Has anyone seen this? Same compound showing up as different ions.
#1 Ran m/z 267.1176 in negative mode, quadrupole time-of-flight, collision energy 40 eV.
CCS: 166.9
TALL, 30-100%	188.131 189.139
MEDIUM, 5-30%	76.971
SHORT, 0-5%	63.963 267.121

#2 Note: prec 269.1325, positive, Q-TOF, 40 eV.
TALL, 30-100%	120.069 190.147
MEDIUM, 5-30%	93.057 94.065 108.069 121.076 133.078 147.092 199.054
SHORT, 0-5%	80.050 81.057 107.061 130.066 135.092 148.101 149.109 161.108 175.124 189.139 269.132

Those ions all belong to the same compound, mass 268.1249 from 267.1176 as [M-H]-; 268.1252 from 269.1325 as [M+H]+.
- Best-fit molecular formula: C13H20N2O2S
- For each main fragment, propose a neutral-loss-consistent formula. from the [M+H]+ precursor, 199.054 C8H11N2O2S+, 190.147 C12H18N2+, 121.076 C7H9N2+, 120.069 C7H8N2+, 108.069 C6H8N2+
- Any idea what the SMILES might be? CS(=O)(=O)Nc1cccc(N2CCCCCC2)c1
